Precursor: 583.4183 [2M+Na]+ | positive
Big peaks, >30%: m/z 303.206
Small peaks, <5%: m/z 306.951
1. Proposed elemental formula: C16H28N2O2
2. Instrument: Bruker timsTOF Pro 2
3. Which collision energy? 20 eV
4. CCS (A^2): 239.1
